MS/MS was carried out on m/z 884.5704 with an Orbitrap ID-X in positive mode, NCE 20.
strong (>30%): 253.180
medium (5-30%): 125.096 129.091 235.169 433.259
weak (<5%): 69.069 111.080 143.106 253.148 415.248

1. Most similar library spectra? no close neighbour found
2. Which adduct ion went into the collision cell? [M+NH4]+
3. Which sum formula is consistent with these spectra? C47H78O14
4. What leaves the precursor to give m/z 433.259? C22H45NO8
5. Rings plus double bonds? 9
6. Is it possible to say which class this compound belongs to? Fatty acids and conjugates
7. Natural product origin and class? Polyketides; Polyethers; Polyether ionophores
8. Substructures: carboxylic acid; ketone; alcohol; methoxy
9. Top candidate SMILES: COC1CCC(OC2CC(C3(C)CCC4(CC(O)C(C)C(C(C)C=C(C)C(=O)C(C)CC(C)C(=O)O)O4)O3)OC3(OC(C4OC(O)(CO)C(C)CC4C)CC3C)C2C)OC1C
10. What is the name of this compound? Dianemycin
11. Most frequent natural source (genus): Streptomyces
